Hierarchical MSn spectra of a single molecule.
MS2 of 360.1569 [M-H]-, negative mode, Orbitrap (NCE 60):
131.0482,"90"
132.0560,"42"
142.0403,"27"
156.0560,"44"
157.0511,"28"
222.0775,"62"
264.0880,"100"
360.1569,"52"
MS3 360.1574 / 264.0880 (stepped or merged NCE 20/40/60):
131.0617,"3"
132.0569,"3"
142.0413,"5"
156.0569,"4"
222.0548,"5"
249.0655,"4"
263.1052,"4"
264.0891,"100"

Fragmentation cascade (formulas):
C19H18N7O-, minus C5H8N2 gives C14H10N5O-
Q: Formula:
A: C19H19N7O
Q: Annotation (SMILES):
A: CCn1cc(C2CC(=O)Nc3c2c(C)nn3-c2nc3ccccc3[nH]2)cn1
Q: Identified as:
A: 1-(1H-1,3-BENZODIAZOL-2-YL)-4-(1-ETHYL-1H-PYRAZOL-4-YL)-3-METHYL-1H,4H,5H,6H,7H-PYRAZOLO[3,4-B]PYRIDIN-6-ONE
